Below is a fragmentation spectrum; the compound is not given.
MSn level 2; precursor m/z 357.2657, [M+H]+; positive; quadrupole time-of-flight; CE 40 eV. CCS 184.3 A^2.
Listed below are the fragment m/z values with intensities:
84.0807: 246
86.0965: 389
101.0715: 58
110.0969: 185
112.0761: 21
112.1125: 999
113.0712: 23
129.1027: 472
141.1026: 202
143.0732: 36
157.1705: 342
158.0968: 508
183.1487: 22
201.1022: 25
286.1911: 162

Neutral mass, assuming [M+H]+: 357.2657 - 1.0073 = 356.2584 Da.
Got 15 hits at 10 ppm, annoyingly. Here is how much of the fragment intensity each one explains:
C18H33FN4O2 -0.9 ppm, 81%
C21H32N4O +2.3 ppm, 100%
C19H37N2O2P -2.4 ppm, 81%
Fragments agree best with C21H32N4O, which has 8 rings plus double bonds and a +2.3 ppm error.
Formulas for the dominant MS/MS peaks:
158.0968 C11H12N+, loss of C10H21N3O
157.1705 C9H21N2+, loss of C12H12N2O
129.1027 C6H13N2O+, loss of C15H20N2
112.1125 C7H14N+, loss of C14H19N3O
86.0965 C5H12N+, loss of C16H21N3O
Interpreted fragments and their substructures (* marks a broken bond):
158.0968 *CCc1c[nH]c2cc(C)ccc12
157.1705 *N(CC)CCCN1CCCC1
112.1125 *CCCN1CCCC1
86.0965 *CN1CCCC1
Compound: C1CCN(CCCN(CC)C(=O)NCCc2c[nH]c3cc(C)ccc23)C1; Formula: C21H32N4O
